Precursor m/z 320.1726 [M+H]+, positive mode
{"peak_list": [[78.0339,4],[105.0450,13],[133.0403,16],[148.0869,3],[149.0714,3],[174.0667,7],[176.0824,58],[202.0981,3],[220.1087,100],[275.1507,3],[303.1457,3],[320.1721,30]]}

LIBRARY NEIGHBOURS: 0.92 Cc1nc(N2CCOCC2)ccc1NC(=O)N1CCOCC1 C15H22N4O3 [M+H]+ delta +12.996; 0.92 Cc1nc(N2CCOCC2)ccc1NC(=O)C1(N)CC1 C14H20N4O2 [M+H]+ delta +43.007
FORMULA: C15H21N5O3
SMILES: Cc1nc(N2CCOCC2)ccc1NC(=O)NC1(C(N)=O)CC1
INSTRUMENT: Bruker timsTOF Pro 2
COLLISION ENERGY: 20/40/60 eV combined
CCS: 180.1
